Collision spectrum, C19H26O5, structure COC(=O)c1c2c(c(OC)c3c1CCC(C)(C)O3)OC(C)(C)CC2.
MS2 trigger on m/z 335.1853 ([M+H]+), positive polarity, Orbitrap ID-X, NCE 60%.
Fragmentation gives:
69.0696 | 60 [C5H9+]; 159.0803 | 19 [C11H11O+]; 187.0753 | 15 [C12H11O2+]; 197.0442 | 33 [C9H9O5+]; 217.0494 | 100 [C12H9O4+]; 231.0649 | 19 [C13H11O4+]; 232.0728 | 66 [C13H12O4+]; 247.0962 | 39 [C14H15O4+]
